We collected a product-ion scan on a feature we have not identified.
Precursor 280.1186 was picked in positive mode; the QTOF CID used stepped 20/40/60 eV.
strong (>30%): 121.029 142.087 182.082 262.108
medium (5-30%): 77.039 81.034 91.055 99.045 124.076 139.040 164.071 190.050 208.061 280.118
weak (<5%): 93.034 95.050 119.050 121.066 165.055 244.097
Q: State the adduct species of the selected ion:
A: [M+H]+
Q: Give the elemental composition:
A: C14H17NO5
Q: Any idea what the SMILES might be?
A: O=C(O)c1ccc(OCCNC(=O)C2CC(O)C2)cc1
